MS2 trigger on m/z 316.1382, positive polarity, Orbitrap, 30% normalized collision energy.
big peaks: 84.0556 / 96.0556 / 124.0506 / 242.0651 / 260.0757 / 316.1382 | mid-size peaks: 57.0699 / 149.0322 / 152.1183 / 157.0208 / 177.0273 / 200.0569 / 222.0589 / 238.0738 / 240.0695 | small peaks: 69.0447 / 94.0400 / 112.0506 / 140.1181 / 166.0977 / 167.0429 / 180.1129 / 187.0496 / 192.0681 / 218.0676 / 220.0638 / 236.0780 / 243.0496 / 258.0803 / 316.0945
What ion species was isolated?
[M+H]+
What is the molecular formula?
C13H16F3N5O
Which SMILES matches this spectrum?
CCCCn1nccc1NC(=O)Cn1ccc(C(F)(F)F)n1
